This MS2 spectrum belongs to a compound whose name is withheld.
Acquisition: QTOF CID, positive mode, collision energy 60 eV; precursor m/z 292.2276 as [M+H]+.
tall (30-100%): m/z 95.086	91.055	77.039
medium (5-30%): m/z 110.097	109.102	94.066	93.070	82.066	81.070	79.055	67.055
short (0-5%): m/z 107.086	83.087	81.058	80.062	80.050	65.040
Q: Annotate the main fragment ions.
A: 95.086 C7H11+, 93.070 C7H9+, 91.055 C7H7+, 82.066 C5H8N+, 77.039 C6H5+
Q: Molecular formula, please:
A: C18H29NO2
Q: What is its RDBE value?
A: 5
Q: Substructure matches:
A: amide
Q: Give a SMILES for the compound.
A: CCOC1CC(NC(=O)CC2CC3CCC2C3)C12CCC2
